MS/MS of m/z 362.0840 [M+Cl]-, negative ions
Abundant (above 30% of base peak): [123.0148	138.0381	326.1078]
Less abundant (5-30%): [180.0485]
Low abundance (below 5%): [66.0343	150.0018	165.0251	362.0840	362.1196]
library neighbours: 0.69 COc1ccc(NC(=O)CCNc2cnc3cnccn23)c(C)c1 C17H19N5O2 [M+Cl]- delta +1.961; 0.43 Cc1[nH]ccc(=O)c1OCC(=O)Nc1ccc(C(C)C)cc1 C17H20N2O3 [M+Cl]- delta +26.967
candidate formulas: C14H19FN3O3P (-0.6 ppm), C15H21NO5S (+1.7 ppm), C16H17N5OS (-2.4 ppm), C10H19ClF5N3O (+2.8 ppm); 24 CHNOPSFCl formulas within 5 ppm
formula: C16H17N5OS
groups: amide, thioether, benzene ring, imidazole
smiles: c1cncc2ncc(NCCC(=O)Nc3ccc(SC)cc3)n12
name: 3-({IMIDAZO[1,2-A]PYRAZIN-3-YL}AMINO)-N-[4-(METHYLSULFANYL)PHENYL]PROPANAMIDE
instrument: Orbitrap ID-X, MSn scans merged into one pseudo-MS2
collision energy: merged NCE 15/20/40/60
